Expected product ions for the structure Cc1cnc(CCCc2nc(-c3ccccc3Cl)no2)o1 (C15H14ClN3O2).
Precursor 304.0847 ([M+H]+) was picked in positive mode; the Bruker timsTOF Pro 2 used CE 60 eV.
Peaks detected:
s, 30-100%	96.0451 [C5H6NO+] / 110.0605 [C6H8NO+] / 124.0762 [C7H10NO+]
m, 5-30%	68.0501 [C4H6N+] / 69.0341 / 77.0394 [C6H5+] / 79.0550 [C6H7+] / 80.0503 [C5H6N+] / 81.0572 [C5H7N+] / 82.0659 [C5H8N+] / 94.0655 [C6H8N+] / 96.0815 [C6H10N+] / 98.0601 [C5H8NO+] / 138.0105
w, 0-5%	67.0426 [C4H5N+] / 67.0548 / 102.0347 / 111.0004 [C6H4Cl+] / 126.0114 / 153.0222 [C7H6ClN2+]
CCS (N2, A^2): 166.7
